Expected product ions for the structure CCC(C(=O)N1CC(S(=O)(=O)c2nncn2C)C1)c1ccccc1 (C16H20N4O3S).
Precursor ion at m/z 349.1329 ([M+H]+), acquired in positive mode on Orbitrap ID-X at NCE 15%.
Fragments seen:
56.049 (4) C3H6N+; 84.055 (16) C3H6N3+; 110.071 (6); 119.085 (6) C9H11+; 122.071 (3); 124.087 (15); 140.082 (9); 167.093 (2); 186.033 (4) C6H8N3O2S+; 203.060 (12) C6H11N4O2S+; 285.171 (100); 349.132 (25) C16H21N4O3S+
